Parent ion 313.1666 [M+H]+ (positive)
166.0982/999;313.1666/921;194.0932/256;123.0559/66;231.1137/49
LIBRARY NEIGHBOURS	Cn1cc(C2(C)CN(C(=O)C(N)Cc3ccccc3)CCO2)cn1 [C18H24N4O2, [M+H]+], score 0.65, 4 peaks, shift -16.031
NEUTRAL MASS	312.1586
FORMULA	C17H20N4O2
PRECURSOR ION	C17H21N4O2+
FRAGMENTS	194.0932 C9H12N3O2+; 166.0982 C8H12N3O+; 123.0559 C6H7N2O+
GROUPS	amide, benzene ring, imidazole
SMILES	Cc1nccn1CC(=O)NC(C)C(=O)N1CCc2ccccc21
INSTRUMENT	Bruker timsTOF Pro 2
COLLISION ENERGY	20 eV
CCS	180.7
